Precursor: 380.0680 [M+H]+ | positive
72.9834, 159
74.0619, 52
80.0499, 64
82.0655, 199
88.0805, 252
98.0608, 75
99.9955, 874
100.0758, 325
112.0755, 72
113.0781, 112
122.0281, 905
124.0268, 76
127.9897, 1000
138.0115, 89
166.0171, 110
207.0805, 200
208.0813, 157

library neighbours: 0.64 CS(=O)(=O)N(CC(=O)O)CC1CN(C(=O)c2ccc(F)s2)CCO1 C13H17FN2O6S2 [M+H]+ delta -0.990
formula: C13H18ClN3O6S
precursor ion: C13H19ClN3O6S+
name: 2-(N-{[4-(4-chloro-1H-pyrrole-2-carbonyl)morpholin-2-yl]methyl}methanesulfonamido)acetic acid
smiles: CS(=O)(=O)N(CC(=O)O)CC1CN(C(=O)c2cc(Cl)c[nH]2)CCO1
instrument: Bruker timsTOF Pro 2
collision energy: 60 eV
ccs: 178.4
